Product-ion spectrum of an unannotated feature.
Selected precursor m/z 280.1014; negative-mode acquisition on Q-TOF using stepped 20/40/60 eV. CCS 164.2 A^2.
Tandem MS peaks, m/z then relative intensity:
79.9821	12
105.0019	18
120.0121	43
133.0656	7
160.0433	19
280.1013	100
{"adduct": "[M-H]-", "formula": "C14H19NO3S", "smiles": "CC(NS(=O)(=O)C1CC1)C1Oc2ccccc2C1C", "name": "N-[1-(3-methyl-2,3-dihydro-1-benzofuran-2-yl)ethyl]cyclopropanesulfonamide"}
